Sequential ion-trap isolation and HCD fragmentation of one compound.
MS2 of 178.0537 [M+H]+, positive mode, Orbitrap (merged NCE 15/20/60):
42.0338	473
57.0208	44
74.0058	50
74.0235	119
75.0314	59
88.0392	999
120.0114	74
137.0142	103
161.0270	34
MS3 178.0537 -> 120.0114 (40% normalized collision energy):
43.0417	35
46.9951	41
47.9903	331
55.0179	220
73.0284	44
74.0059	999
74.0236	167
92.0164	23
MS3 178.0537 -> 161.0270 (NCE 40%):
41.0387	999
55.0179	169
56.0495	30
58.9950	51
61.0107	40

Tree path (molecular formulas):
C6H12NO3S+ -(C3H6O)-> C3H6NO2S+
C6H12NO3S+ -(H3N)-> C6H9O3S+
Question: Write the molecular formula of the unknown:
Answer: C6H11NO3S
Question: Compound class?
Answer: Amino acids, peptides, and analogues
Question: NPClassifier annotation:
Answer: Amino acids and Peptides > Small peptides
Question: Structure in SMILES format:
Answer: C(=C)C[S+]([O-])CC(N)C(=O)O
Question: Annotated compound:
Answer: Alliin
